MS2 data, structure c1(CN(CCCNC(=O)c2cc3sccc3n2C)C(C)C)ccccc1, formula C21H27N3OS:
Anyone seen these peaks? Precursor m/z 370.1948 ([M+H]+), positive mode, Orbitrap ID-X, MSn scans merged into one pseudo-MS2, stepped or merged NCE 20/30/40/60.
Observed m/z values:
44.9794(10), 65.0385(5) = C5H5+, 91.0541(6) = C7H7+, 94.9950(72), 109.0107(4), 136.0216(29) = C7H6NS+, 164.0165(100) = C8H6NOS+, 221.0744(36) = C11H13N2OS+
